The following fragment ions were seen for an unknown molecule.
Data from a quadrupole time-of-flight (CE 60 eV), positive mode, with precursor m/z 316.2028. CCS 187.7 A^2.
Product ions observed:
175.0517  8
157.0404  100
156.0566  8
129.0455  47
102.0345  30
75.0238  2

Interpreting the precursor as [M+H]+ gives M = 316.2028 - 1.0073, i.e. 315.1955 Da.
Accurate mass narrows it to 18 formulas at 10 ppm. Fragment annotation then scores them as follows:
C16H30NO3P -2.6 ppm, 84%
C18H25N3O2 +2.7 ppm, 100%
C13H26ClN7 +5.4 ppm, 55%
Note: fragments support C18H25N3O2 best. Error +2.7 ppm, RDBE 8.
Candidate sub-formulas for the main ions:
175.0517 C9H7N2O2+, loss of C9H19N
157.0404 C9H5N2O+, loss of C9H21NO
156.0566 C9H6N3+, loss of C9H20O2
129.0455 C8H5N2+, loss of C10H21NO2
102.0345 C7H4N+, loss of C11H22N2O2
Annotation: CC(CC1CCCCC1)NC(=O)c1cccc2[nH]c(CO)nc12, C18H25N3O2
